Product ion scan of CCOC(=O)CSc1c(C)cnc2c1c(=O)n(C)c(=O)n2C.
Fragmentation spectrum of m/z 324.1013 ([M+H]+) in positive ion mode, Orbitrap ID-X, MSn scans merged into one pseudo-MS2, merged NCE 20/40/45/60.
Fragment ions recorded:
79.042 31
106.052 37
124.021 45
125.029 101
151.032 53
152.016 76
152.040 34
153.048 83
179.027 131
191.069 143
222.033 40
222.087 43
236.049 235
237.057 1000
250.065 146
324.101 680
